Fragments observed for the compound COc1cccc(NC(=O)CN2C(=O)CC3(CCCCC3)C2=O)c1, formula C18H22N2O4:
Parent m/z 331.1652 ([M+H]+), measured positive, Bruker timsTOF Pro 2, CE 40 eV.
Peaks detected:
Peak: 67.0545 / 14
Peak: 95.0861 / 100
Peak: 109.0654 / 20
Peak: 109.1018 / 76
Peak: 123.0814 / 40
Peak: 124.1129 / 13
Peak: 152.1078 / 96
Peak: 180.1024 / 38
CCS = 184.9
